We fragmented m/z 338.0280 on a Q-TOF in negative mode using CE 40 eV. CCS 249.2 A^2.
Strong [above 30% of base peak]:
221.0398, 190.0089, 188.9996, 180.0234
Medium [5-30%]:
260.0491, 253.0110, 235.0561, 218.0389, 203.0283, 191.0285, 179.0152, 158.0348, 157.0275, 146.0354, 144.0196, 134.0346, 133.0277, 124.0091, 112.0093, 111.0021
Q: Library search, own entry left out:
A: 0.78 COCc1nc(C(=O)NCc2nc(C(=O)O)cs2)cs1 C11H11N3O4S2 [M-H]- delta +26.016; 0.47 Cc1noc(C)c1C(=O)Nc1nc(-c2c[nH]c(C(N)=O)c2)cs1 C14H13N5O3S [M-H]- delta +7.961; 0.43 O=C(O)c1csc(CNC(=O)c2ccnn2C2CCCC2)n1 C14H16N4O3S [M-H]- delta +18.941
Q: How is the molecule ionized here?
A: [M-H]-
Q: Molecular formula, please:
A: C13H13N3O4S2
Q: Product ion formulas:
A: 191.0285 C9H7N2OS-; 111.0021 C4H3N2S-
Q: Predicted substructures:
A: carboxylic acid, amide, thiazole
Q: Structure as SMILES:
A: O=C(O)c1csc(CNC(=O)c2csc(C3CCCO3)n2)n1
